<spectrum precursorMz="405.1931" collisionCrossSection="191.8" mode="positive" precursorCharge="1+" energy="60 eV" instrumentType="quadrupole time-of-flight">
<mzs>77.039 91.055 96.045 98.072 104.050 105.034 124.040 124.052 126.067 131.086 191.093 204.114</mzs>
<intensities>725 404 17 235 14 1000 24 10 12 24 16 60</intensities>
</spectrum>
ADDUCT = [M+H]+
FORMULA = C23H24N4O3
GROUPS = amide, lactam, benzene ring
NAME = N-{2-[5-(1-benzyl-2-oxopyrrolidin-3-yl)-1,2,4-oxadiazol-3-yl]propyl}benzamide
SMILES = CC(CNC(=O)c1ccccc1)c1noc(C2CCN(Cc3ccccc3)C2=O)n1
